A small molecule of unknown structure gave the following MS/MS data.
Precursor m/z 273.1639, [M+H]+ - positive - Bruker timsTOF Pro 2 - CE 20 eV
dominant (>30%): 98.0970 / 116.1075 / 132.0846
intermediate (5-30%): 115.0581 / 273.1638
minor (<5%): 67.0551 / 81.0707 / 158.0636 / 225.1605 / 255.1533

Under [M+H]+, neutral M equals 273.1639 - 1.0073 = 272.1566 Da.
10 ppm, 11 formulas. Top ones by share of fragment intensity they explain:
C21H20 +0.5 ppm, 0%
C11H18F2N6 +1.9 ppm, 15%
C8H19F3N6O -2.3 ppm, 58%
C13H24N2O2S +2.8 ppm, 97%
C10H22F2N2O4 +6.8 ppm, 43%
In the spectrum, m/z 132.0846 is attributed to C6H14NS+ from C13H24N2O2S, which C8H19F3N6O cannot reproduce.
C13H24N2O2S is favoured by the fragmentation data (+2.8 ppm; RDBE 3).
Candidate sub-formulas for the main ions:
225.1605 C12H21N2O2+, loss of methanethiol (CH4S)
132.0846 C6H14NS+, loss of C7H11NO2
116.1075 C6H14NO+, loss of C7H11NOS
115.0581 C6H11S+, loss of C7H14N2O2
98.0970 C6H12N+, loss of C7H13NO2S
81.0707 C6H9+, loss of C7H16N2O2S
Fragmentation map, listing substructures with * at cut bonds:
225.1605 *C1CCC(NC(=O)NC2CCCCC2O)C1
132.0846 *NC1CCC(SC)C1
116.1075 *NC1CCCCC1O
115.0581 *C1CCC(SC)C1
In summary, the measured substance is CSC1CCC(NC(=O)NC2CCCCC2O)C1, of composition C13H24N2O2S.
